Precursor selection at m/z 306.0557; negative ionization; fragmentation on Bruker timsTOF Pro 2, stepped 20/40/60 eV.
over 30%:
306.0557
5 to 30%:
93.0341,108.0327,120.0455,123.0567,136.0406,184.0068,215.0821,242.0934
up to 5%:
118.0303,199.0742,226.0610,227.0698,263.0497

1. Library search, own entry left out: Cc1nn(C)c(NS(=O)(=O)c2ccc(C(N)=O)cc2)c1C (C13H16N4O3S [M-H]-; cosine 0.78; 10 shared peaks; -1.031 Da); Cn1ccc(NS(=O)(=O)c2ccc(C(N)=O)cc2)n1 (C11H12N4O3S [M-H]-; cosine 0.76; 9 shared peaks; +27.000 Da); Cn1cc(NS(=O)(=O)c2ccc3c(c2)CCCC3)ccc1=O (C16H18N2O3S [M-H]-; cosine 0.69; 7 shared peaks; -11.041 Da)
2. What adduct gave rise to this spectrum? [M-H]-
3. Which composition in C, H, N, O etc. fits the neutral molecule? C13H13N3O4S
4. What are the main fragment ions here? 123.0567 C6H7N2O-, 120.0455 C7H6NO-, 108.0327 C5H4N2O-
5. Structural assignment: Cn1cccc(NS(=O)(=O)c2ccc(C(N)=O)cc2)c1=O
